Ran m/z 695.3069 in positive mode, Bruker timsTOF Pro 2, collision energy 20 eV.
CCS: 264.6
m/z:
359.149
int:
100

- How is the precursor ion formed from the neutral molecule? [2M+Na]+
- What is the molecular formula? C19H20N4O2
